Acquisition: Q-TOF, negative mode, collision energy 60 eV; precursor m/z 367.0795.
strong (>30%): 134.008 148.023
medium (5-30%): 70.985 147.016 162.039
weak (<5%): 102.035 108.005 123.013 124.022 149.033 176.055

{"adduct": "[M-H]-", "candidate_formulas": "C9H22Cl2N4O7 (+0.6 ppm), C16H20N2O4S2 (+0.9 ppm), C19H19F3S2 (-3.4 ppm); 150 CHNOPSFCl formulas within 10 ppm", "formula": "C16H20N2O4S2", "name": "2-[(1,3-benzothiazol-2-yl)methanesulfonyl]-N-[(oxolan-2-yl)methyl]propanamide", "smiles": "CC(C(=O)NCC1CCCO1)S(=O)(=O)Cc1nc2ccccc2s1"}
